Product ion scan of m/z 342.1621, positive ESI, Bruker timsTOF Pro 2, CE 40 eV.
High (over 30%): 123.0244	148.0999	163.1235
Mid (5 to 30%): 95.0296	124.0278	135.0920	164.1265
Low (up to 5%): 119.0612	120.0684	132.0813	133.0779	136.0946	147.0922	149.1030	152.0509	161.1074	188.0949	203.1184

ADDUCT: [M+H]+
PRECURSOR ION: C19H21FN3O2+
FORMULA: C19H20FN3O2
SMILES: CN1CCCN(C(=O)CNC(=O)c2ccc(F)cc2)c2ccccc21
